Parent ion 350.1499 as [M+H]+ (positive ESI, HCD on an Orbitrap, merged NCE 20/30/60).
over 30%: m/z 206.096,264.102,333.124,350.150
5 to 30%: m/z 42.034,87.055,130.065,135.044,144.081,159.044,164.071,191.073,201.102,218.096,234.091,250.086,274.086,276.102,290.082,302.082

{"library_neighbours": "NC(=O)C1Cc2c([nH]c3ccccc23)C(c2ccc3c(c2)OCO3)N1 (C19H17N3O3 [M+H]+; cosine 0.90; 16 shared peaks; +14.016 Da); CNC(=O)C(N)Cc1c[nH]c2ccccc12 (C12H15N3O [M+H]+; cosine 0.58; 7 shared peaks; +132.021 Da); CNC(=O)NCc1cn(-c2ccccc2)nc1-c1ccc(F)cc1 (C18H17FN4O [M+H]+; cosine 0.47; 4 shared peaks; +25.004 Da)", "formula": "C20H19N3O3", "precursor_ion": "C20H20N3O3+", "rdbe": "13", "smiles": "c1ccc2c3c([nH]c2c1)C(c1ccc2c(c1)OCO2)NC(C(=O)NC)C3"}
